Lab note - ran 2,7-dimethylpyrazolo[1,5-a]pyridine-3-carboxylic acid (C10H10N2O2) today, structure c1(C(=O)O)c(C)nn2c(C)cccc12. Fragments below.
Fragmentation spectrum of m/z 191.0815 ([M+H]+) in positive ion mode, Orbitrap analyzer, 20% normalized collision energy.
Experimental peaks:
| m/z | rel. int. | ion |
|---|---|---|
| 191.0814 | 100 | C10H11N2O2+ |
| 173.0710 | 3 | C10H9N2O+ |
| 147.0915 | 14 | C9H11N2+ |
| 121.0758 | 3 |  |
